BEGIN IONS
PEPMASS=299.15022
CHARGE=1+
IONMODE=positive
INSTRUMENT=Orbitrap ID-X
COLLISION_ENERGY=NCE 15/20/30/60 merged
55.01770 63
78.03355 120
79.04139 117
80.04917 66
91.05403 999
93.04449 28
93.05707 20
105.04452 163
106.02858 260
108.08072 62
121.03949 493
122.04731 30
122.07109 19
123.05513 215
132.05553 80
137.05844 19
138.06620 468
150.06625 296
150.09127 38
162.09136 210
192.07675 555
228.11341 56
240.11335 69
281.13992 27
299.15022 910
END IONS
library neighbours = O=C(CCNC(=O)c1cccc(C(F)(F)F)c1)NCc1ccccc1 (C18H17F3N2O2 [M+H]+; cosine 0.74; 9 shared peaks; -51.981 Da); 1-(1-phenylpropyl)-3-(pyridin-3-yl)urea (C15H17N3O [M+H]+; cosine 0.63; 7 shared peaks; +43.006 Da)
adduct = [M+H]+
neutral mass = 298.1430
candidate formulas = C16H18N4O2 (-0.1 ppm), C8H22N6O4S (+2.1 ppm), C11H21F3N4S (-3.2 ppm), C11H18F4N4O (+4.3 ppm), C15H22O6 (+4.4 ppm); 14 CHNOPSFCl formulas within 5 ppm
formula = C16H18N4O2
precursor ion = C16H19N4O2+
diagnostic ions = 91.05403 = benzyl/tropylium
groups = amide; benzene ring; pyridine
smiles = O=C(CCNNC(=O)c1ccncc1)NCc1ccccc1
name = Nialamide
